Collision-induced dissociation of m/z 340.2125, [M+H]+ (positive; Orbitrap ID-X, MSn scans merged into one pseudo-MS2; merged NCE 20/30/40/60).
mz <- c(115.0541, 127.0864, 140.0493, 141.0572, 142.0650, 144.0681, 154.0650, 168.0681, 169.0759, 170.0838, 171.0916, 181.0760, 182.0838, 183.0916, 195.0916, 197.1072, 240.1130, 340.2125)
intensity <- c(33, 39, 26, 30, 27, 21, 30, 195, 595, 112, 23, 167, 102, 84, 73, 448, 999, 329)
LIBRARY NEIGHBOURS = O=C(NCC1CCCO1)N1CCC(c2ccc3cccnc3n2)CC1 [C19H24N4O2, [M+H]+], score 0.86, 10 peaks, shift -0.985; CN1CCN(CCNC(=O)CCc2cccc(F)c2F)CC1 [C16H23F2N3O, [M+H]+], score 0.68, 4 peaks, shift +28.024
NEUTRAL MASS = 339.2059
FORMULA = C19H25N5O
FRAGMENTS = 240.1130 C14H14N3O+, 197.1072 C13H13N2+, 169.0759 C11H9N2+
SMILES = N1(C(=O)N2CCC(c3ccc4cccnc4n3)CC2)CCN(C)CC1
NAME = 2-[1-(4-methylpiperazine-1-carbonyl)piperidin-4-yl]-1,8-naphthyridine
